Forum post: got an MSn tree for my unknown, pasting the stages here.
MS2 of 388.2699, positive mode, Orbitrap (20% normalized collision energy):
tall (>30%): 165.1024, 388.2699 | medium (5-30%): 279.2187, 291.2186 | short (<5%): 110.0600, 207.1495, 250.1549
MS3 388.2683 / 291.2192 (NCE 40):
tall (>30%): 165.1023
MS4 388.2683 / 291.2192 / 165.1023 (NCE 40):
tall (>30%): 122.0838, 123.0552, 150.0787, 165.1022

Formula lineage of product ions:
C21H34N5O2+, minus C5H7NO gives C16H27N4O+, minus C7H14N2 gives C9H13N2O+
- Adduct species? [M+H]+
- Formula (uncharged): C21H33N5O2
- Output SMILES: Cc1nc(CN2CCC(CNC(=O)c3cn(C)nc3C(C)(C)C)CC2)oc1C
